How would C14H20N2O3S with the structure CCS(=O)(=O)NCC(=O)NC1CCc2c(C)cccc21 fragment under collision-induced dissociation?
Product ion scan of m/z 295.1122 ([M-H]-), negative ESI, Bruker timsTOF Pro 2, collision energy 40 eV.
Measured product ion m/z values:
MAJOR, above 30% of base peak: 63.963 [O2S-]	73.041 [C2H5N2O-]	93.001 [C2H5O2S-]	108.012 [C2H6NO2S-]	129.071 [C10H9-]	203.119 [C12H15N2O-] | MODERATE, 5-30%: 78.973 [HNO2S-]	79.981 [H2NO2S-]	144.082 [C10H10N-] | MINOR, below 5%: 165.032
